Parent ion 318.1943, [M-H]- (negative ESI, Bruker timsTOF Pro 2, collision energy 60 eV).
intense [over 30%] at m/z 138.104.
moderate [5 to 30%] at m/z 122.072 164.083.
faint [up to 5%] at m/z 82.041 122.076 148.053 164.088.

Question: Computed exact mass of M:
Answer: 319.2008
Question: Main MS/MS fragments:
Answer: 164.083 C8H10N3O-, 148.053 C7H6N3O-, 138.104 C7H12N3-, 122.072 C6H8N3-
Question: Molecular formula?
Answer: C16H25N5O2
Question: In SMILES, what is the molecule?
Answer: CCCc1noc(CCCC(=O)Nc2cc(C(C)(C)C)n[nH]2)n1
